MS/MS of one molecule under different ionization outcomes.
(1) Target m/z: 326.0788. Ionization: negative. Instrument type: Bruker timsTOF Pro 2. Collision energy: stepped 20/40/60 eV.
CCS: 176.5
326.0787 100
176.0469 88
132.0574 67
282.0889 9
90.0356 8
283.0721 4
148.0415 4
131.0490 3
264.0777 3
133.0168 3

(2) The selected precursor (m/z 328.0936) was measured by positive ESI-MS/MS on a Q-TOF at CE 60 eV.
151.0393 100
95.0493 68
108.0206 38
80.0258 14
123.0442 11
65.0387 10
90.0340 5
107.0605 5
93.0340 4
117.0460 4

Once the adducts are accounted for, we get 327.0861 from 326.0788 as [M-H]-; 327.0863 from 328.0936 as [M+H]+.
Formula	C16H13N3O5
Fragments	from the [M+H]+ precursor, 151.0393 C8H7O3+, 123.0442 C7H7O2+, 95.0493 C6H7O+, 90.0340 C6H4N+, 65.0387 C5H5+
Smiles	COc1ccc(C(=O)Nc2cccc(-c3noc(=O)[nH]3)c2)c(O)c1
